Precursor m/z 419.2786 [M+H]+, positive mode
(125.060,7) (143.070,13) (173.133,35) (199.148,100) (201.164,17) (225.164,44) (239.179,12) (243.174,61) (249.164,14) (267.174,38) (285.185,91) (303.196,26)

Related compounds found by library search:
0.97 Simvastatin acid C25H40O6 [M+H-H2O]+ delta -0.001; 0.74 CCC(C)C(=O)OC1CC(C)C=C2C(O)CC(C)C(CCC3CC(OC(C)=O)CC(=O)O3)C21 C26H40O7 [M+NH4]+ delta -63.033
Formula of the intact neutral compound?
C25H38O5
Biosynthetic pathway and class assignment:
Polyketides / Cyclic polyketides / Monacolins and Monacolin derivatives
State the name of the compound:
simvastatin
Molecular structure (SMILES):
CCC(C)(C)C(=O)OC1CC(C)C=C2C=CC(C)C(CCC3CC(O)CC(=O)O3)C21
Anyone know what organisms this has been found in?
Neosartorya udagawae, Aspergillus udagawae
Instrument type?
Orbitrap ID-X
CE:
NCE 15
